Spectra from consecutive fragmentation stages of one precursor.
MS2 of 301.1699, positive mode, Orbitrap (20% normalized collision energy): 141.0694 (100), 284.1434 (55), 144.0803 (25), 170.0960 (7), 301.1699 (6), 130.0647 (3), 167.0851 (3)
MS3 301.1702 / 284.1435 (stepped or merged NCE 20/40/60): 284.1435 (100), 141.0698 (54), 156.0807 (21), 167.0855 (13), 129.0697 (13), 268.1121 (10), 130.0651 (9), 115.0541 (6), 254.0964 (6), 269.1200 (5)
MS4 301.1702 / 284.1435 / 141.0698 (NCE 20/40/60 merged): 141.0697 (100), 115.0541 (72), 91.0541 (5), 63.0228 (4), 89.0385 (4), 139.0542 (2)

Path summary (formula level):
C21H21N2+, minus H3N gives C21H18N+, minus C10H9N gives C11H9+
ADDUCT	[M+H]+
FORMULA	C21H20N2
SMILES	c1ccc2c(CNCCc3c[nH]c4ccccc34)cccc2c1
